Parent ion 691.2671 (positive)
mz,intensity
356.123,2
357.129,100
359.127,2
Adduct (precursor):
[2M+Na]+
Which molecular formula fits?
C14H26N2O3S2
Instrument:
Bruker timsTOF Pro 2
Which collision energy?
20 eV
CCS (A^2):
259.0
